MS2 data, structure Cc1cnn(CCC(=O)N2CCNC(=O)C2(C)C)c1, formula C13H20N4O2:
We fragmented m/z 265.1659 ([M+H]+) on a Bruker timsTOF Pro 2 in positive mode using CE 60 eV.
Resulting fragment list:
tall (>30%) at m/z 83.061.
medium (5-30%) at m/z 112.076 98.060 95.061.
short (<5%) at m/z 97.076 84.081 69.034.
